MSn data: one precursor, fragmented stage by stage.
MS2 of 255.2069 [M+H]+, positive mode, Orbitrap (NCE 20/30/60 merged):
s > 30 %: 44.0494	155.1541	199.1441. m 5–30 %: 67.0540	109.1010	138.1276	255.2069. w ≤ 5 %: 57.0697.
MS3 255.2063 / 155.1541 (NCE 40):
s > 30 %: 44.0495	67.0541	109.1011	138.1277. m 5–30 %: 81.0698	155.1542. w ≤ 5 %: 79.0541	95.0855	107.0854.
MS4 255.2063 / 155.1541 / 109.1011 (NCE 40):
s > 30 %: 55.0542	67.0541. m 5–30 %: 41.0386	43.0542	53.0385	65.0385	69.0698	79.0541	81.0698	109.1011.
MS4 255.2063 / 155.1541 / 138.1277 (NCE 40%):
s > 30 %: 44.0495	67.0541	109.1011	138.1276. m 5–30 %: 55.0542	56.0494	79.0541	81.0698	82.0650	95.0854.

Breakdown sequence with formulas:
C14H27N2O2+, minus C5H8O2 gives C9H19N2+, minus CH6N2 gives C8H13+
C14H27N2O2+, minus C5H8O2 gives C9H19N2+, minus H3N gives C9H16N+
{"formula": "C14H26N2O2", "smiles": "CC(C)(C)OC(=O)NC1CCCC12CCNCC2"}
